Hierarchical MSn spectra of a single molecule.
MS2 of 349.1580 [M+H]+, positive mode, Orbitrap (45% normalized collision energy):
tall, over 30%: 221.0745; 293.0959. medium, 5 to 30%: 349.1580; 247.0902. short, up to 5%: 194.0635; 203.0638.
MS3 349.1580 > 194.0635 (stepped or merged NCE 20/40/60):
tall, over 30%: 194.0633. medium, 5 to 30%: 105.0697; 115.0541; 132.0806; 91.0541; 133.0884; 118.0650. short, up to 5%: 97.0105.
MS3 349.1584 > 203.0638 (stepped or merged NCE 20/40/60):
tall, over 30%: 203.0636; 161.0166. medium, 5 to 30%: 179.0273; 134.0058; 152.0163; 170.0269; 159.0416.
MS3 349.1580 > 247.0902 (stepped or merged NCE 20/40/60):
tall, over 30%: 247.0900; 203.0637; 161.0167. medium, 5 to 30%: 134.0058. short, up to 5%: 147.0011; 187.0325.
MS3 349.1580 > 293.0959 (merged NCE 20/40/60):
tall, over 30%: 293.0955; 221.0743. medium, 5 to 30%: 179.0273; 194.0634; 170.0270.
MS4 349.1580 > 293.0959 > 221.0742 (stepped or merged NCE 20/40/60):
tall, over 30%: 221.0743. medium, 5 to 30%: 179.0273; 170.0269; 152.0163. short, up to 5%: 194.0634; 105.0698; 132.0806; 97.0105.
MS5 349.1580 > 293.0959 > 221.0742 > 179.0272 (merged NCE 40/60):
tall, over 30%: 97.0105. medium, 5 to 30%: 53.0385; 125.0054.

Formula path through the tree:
C18H25N2O3S+ -(C7H14O3)-> C11H11N2S+
C18H25N2O3S+ -(C5H10O2)-> C13H15N2OS+
C18H25N2O3S+ -(C4H8)-> C14H17N2O3S+ -(C3H4O2)-> C11H13N2OS+ -(C3H6)-> C8H7N2OS+
Q: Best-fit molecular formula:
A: C18H24N2O3S
Q: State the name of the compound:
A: butyl 2-(7-methyl-4-oxo-5,6,7,8-tetrahydro[1]benzothieno[2,3-d]pyrimidin-3(4H)-yl)propanoate
Q: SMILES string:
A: CCCCOC(=O)C(C)n1cnc2sc3c(c2c1=O)CCC(C)C3
